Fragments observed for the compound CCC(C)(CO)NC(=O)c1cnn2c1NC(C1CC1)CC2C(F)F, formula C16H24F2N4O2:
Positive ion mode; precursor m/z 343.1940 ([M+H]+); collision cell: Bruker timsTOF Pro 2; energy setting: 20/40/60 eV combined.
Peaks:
109.046;8
110.035;7
161.083;7
162.067;41
179.094;8
198.048;8
240.095;88
343.196;100
